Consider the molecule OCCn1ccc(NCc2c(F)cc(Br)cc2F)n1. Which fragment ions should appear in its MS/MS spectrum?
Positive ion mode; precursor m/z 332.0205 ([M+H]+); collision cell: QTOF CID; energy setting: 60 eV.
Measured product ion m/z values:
126.0278;1.000 C7H4F2+
204.9463;0.782 C7H4BrF2+
96.0558;0.392 C4H6N3+
125.0198;0.229 C7H3F2+
107.0294;0.075 C7H4F+
83.0477;0.046
69.0450;0.020 C3H5N2+
